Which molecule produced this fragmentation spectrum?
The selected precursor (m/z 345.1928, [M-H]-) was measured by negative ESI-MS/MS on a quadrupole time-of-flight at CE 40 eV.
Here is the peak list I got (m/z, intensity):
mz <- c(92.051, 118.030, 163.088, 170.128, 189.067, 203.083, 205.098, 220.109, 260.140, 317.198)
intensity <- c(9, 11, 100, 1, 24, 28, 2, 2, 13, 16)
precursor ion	C18H25N4O3-
fragments	203.083 C11H11N2O2-; 189.067 C10H9N2O2-; 163.088 C9H11N2O-
formula	C18H26N4O3
smiles	CCNC(=O)c1cccc(NC(=O)CN2CCCNC(=O)C2CC)c1
